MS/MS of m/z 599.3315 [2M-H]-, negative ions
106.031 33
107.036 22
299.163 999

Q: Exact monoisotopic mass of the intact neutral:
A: 300.1699
Q: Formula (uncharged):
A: C15H20N6O
Q: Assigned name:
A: 5-({[(2R,3S)-2-(1-ethyl-1H-pyrazol-4-yl)oxan-3-yl]methyl}amino)-1H-pyrazole-4-carbonitrile
Q: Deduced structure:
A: CCn1cc(C2OCCCC2CNc2[nH]ncc2C#N)cn1
Q: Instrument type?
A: Bruker timsTOF Pro 2
Q: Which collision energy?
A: stepped 20/40/60 eV
Q: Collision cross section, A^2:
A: 238.0
